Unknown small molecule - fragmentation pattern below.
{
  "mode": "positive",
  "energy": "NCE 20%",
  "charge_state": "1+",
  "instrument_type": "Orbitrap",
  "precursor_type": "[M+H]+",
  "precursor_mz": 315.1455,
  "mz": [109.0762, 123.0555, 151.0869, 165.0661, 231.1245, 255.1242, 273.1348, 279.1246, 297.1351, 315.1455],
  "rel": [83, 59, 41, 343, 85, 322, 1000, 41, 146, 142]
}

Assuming [M+H]+, what neutral mass results? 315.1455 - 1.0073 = 314.1382 Da.
Q: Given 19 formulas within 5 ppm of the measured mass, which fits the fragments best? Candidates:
C8H20ClFN8O2 +0.1 ppm, 73%
C16H18N4O3 +1.1 ppm, 98%
C12H23FO8 +1.7 ppm, 69%
C16H26O2S2 +2.6 ppm, 75%
C10H19N8O2P +4.3 ppm, 91%
Fragment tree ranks C16H18N4O3 first (+1.1 ppm, RDBE 10).
Going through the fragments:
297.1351 C16H17N4O2+, loss of water (H2O)
273.1348 C14H17N4O2+, loss of ketene (C2H2O)
255.1242 C14H15N4O+, loss of C2H4O2
231.1245 C12H15N4O+, loss of C4H4O2
165.0661 C8H9N2O2+, loss of C8H10N2O
151.0869 C8H11N2O+, loss of C8H8N2O2
123.0555 C6H7N2O+, loss of C10H12N2O2
109.0762 C6H9N2+, loss of C10H10N2O3
Fragment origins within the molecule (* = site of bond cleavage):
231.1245 *Nc1ccc(Oc2ccc(N*)c(N)c2)cc1N
Confirmed: CC(=O)Nc1ccc(Oc2ccc(NC(C)=O)c(N)c2)cc1N (C16H18N4O3).
